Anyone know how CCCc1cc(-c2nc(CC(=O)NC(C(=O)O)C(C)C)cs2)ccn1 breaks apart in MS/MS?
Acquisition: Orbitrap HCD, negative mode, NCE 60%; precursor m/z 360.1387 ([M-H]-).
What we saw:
41.9979  0.05 (CNO-), 70.9953  0.06, 116.0706  1.00, 133.0105  0.12
